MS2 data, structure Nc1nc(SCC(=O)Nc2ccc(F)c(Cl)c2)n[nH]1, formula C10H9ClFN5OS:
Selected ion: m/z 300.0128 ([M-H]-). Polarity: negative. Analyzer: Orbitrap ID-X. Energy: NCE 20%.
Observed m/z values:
strong (>30%): 155.0031 226.0294
medium (5-30%): 115.0083 144.0020 300.0116
weak (<5%): 114.0005 127.0083
